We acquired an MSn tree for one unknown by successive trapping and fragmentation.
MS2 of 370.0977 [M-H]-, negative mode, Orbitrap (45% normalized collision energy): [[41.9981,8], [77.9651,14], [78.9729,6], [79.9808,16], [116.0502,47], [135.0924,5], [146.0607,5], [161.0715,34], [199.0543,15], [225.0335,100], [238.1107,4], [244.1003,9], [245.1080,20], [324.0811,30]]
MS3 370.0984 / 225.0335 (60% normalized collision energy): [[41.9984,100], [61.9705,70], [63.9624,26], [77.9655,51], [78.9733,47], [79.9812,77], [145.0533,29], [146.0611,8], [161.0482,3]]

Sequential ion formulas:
C17H16N5O3S-, minus C8H7N3 gives C9H9N2O3S-
formula	C17H17N5O3S
smiles	Cc1cc(S(N)(=O)=O)cc(NC(=O)c2cccc(-n3ccnn3)c2)c1C
